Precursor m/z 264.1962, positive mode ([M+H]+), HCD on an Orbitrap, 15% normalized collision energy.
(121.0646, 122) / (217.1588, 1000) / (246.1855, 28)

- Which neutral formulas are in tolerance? C9H25N7S (-1.1 ppm), C16H25NO2 (+1.5 ppm), C13H26FNO3 (-2.8 ppm), C11H26ClN5 (+4.7 ppm)
- Based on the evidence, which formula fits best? C16H25NO2
- What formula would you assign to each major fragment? 217.1588 C15H21O+, 121.0646 C8H9O+
- Which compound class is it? Benzenoids > Phenol ethers
- What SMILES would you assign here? NCCC(O)c1cccc(OCC2CCCCC2)c1
- Identify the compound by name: Emixustat
